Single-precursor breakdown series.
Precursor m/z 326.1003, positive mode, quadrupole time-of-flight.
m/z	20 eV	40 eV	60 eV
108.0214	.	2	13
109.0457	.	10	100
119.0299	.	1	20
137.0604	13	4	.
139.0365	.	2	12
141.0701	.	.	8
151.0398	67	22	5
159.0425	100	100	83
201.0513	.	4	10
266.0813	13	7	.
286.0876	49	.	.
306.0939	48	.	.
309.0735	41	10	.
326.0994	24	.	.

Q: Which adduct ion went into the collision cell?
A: [M+H]+
Q: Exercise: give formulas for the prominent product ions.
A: 309.0735 C16H12F3O3+; 306.0939 C16H14F2NO3+; 286.0876 C16H13FNO3+; 266.0813 C16H12NO3+; 159.0425 C8H6F3+; 151.0398 C8H7O3+
Q: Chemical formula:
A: C16H14F3NO3
Q: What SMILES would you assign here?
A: COc1cccc(C(N)=O)c1OCc1cccc(C(F)(F)F)c1
Q: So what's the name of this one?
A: 3-methoxy-2-{[3-(trifluoromethyl)phenyl]methoxy}benzamide
